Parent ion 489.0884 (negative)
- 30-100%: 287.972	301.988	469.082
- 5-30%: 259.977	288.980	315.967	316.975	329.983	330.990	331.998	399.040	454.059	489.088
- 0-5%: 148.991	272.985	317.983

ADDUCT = [M-H]-
FORMULA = C23H21Cl2FN4O3
PRECURSOR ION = C23H20Cl2FN4O3-
FRAGMENTS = 469.082 C23H19Cl2N4O3-; 329.983 C15H6Cl2N3O2-; 301.988 C14H6Cl2N3O-
CLASS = Benzodiazines
NAME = Poziotinib
SMILES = C=CC(=O)N1CCC(Oc2cc3c(Nc4ccc(Cl)c(Cl)c4F)ncnc3cc2OC)CC1
INSTRUMENT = Orbitrap ID-X
COLLISION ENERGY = merged NCE 20/30/60
